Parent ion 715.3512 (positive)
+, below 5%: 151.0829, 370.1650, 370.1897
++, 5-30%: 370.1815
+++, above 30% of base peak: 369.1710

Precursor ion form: [2M+Na]+
neutral_monoisotopic_mass: 346.1805
Candidate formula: C18H23FN4O2
Enter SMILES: Cn1cc(CCNC(=O)NC2CCCCNC2=O)c2ccc(F)cc21
What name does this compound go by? 3-[2-(6-fluoro-1-methyl-1H-indol-3-yl)ethyl]-1-(2-oxoazepan-3-yl)urea
Instrument: Bruker timsTOF Pro 2
Energy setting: stepped 20/40/60 eV
Collision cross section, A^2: 253.3
